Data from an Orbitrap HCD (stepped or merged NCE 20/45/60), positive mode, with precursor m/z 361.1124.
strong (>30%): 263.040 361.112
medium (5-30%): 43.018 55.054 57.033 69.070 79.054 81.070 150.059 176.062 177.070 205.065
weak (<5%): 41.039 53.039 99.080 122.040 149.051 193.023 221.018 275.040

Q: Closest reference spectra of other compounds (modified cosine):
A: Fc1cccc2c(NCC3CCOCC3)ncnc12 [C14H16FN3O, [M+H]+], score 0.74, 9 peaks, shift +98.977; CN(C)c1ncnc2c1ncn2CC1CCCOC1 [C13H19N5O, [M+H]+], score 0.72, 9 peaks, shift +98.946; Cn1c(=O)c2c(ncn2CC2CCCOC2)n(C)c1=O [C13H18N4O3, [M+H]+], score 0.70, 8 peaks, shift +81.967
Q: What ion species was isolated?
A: [M+H]+
Q: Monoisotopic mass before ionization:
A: 360.1056
Q: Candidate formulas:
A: C17H17FN4O2S (-1.4 ppm), C14H15F3N4O4 (+1.6 ppm), C10H17N8O5P (-2.3 ppm), C11H19ClF6N2O2 (+3.3 ppm); 55 CHNOPSFCl formulas within 5 ppm
Q: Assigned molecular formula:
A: C17H17FN4O2S
Q: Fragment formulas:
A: 263.040 C11H8FN4OS+; 81.070 C6H9+; 79.054 C6H7+
Q: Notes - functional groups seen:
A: thioether, benzene ring, aryl fluoride
Q: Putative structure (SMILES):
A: c1(SCC2CCCOC2)nnc2c(=O)n(-c3ccc(F)cc3)ccn12
